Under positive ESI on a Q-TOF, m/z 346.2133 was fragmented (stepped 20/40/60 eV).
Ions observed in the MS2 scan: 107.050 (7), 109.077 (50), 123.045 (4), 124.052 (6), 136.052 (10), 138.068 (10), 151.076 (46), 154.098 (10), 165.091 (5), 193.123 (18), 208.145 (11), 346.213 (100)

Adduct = [M+H]+
Formula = C19H27N3O3
Smiles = COc1ccc(C(C)(C)CNC(=O)Cn2nc(C)cc2C)cc1OC
Name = N-[2-(3,4-dimethoxyphenyl)-2-methylpropyl]-2-(3,5-dimethyl-1H-pyrazol-1-yl)acetamide
